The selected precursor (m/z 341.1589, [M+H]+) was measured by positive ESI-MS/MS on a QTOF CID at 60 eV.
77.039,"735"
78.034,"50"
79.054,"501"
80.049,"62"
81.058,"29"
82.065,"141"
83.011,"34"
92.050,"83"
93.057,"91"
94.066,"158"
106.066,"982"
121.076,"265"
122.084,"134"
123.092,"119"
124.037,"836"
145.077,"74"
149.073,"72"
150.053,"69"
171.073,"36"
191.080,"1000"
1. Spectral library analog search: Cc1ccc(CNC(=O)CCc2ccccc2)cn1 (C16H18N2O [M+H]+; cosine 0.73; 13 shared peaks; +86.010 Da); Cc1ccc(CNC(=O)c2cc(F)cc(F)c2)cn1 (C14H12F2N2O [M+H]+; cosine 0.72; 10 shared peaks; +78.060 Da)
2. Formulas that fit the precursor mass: C16H19F3N4O (+1.6 ppm), C14H24F3N2O2P (-3.3 ppm), C14H25FO8 (-5.1 ppm), C12H26FN4O2PS (+5.3 ppm), C11H26ClN6O2P (-8.0 ppm); 50 CHNOPSFCl formulas within 10 ppm
3. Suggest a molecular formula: C16H19F3N4O
4. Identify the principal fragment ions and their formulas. 191.080 C8H10F3N2+; 123.092 C7H11N2+; 122.084 C7H10N2+; 121.076 C7H9N2+; 106.066 C7H8N+; 94.066 C6H8N+; 92.050 C6H6N+; 77.039 C6H5+
5. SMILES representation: Cc1cncc(CNC(=O)Cc2c(C)nn(CC(F)(F)F)c2C)c1
